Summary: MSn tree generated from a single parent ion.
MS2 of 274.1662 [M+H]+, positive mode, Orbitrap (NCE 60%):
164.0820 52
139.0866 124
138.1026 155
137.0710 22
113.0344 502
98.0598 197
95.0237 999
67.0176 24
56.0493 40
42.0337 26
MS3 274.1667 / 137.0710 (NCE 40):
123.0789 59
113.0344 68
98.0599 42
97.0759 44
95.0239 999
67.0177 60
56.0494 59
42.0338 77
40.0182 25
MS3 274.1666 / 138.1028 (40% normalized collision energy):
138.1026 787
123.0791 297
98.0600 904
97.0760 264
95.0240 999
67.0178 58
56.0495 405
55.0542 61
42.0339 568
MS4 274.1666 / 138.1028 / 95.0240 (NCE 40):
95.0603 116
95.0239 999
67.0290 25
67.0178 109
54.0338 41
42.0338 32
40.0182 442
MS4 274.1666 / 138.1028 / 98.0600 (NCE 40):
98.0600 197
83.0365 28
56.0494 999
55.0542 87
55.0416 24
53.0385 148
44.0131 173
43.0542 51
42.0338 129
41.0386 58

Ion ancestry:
C14H20N5O+, minus C7H11N3 gives C7H9N2O+
C14H20N5O+, minus C7H8N2O gives C7H12N3+
{"formula": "C14H19N5O", "smiles": "CCc1cc(NC(=O)c2ccnn2C(C)C)nc(C)n1"}
